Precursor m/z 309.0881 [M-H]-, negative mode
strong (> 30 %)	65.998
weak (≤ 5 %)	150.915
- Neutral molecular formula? C17H14N2O4
- Key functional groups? amide, methoxy, benzene ring
- Resolved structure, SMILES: COc1cc(C(=O)Nc2ccc(Oc3ccccc3)cc2)on1
- Instrument: Orbitrap ID-X
- CE: NCE 60
